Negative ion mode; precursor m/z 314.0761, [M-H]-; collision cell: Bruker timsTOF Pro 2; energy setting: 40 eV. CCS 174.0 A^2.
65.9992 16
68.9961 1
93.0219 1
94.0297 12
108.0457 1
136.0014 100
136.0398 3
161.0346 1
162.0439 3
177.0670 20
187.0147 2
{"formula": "C13H12F3N3O3", "precursor_ion": "C13H11F3N3O3-", "fragments": "177.0670 C9H9N2O2-; 136.0014 C4HF3NO-; 94.0297 C5H4NO-", "smiles": "CC(C)(NC(=O)c1cncc(O)c1)c1cc(C(F)(F)F)on1"}
